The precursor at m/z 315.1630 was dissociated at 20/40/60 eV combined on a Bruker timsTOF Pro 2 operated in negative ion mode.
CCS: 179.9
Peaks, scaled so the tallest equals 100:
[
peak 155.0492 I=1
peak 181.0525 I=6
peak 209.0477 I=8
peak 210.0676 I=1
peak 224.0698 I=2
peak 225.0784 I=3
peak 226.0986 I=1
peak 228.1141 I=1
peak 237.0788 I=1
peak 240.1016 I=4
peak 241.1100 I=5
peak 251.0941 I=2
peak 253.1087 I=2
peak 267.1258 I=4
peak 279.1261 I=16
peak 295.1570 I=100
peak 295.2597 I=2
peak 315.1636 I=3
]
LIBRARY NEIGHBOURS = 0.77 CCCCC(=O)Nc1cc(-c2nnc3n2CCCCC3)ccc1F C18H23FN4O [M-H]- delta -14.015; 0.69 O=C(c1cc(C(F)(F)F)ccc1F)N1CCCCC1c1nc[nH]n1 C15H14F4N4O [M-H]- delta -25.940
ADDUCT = [M-H]-
NEUTRAL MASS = 316.1699
FORMULA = C17H21FN4O
PRECURSOR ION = C17H20FN4O-
FRAGMENTS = 295.1570 C17H19N4O-; 279.1261 C16H15N4O-; 209.0477 C11H5N4O-
SMILES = CC(C)c1cc(C(=O)Nc2c(F)cccc2N2CCCC2)n[nH]1
